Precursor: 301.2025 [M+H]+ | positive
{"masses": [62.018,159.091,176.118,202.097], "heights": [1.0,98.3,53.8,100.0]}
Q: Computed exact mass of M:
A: 300.1950
Q: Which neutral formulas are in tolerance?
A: C9H26ClFN8 (-0.3 ppm), C17H24N4O (+0.7 ppm), C17H32S2 (+2.3 ppm), C14H25FN4O2 (-3.1 ppm), C15H29N2O2P (-4.8 ppm)
Q: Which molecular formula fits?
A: C17H24N4O
Q: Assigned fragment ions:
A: 202.097 C11H12N3O+, 176.118 C10H14N3+, 159.091 C10H11N2+
Q: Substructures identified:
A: urea; benzene ring; imidazole
Q: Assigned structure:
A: C1CCCC1CNC(=O)NCc1nc2cc(C)ccc2n1C
Q: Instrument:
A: Orbitrap ID-X
Q: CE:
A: NCE 30
